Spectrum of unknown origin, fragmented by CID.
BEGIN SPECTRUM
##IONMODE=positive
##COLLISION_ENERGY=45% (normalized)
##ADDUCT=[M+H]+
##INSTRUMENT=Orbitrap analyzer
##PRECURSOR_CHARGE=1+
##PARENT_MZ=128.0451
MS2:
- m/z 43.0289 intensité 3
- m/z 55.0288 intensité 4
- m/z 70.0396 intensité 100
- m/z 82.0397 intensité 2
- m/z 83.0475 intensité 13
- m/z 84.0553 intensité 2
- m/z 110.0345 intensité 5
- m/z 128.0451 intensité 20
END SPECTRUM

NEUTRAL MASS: 127.0382
PRECURSOR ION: C4H6N3O2+
FRAGMENTS: 110.0345 C4H4N3O+; 83.0475 C3H5N3+; 70.0396 C2H4N3+
NEUTRAL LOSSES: H2O (water) to 110.0345
FORMULA: C4H5N3O2
RDBE: 4
GROUPS: carboxylic acid
SMILES: n1cn(CC(=O)O)cn1
